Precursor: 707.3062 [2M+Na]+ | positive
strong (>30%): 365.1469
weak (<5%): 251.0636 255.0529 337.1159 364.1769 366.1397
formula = C19H22N2O4
smiles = COc1cccc(C2CC(O)CN2C(=O)c2coc(C3CCC3)n2)c1
instrument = Bruker timsTOF Pro 2
collision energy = 60 eV
ccs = 267.6
